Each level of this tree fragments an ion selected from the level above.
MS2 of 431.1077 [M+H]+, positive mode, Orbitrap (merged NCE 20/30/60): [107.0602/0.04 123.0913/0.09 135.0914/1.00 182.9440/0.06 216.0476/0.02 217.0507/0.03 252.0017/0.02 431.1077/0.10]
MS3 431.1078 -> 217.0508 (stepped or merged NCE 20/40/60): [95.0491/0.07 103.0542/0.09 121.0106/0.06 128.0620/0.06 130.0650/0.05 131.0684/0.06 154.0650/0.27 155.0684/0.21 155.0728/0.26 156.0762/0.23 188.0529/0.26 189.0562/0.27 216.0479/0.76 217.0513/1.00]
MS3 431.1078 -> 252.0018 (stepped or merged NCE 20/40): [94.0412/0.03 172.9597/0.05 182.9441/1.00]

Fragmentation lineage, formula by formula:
C20H24BrN4O2+ -(C9H13N3O)-> C11H11BrNO+
{"formula": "C20H23BrN4O2", "smiles": "O=C(NCc1cnc2n1CCCC2)C1CCCN1C(=O)c1ccc(Br)cc1"}
